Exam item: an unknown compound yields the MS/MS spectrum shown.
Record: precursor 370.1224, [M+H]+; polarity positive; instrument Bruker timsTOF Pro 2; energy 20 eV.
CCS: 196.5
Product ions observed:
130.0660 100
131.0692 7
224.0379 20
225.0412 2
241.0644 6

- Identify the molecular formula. C19H19N3O3S
- Top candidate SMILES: O=C(NCc1cc2ccccc2[nH]1)c1ccc(N2CCCS2(=O)=O)cc1
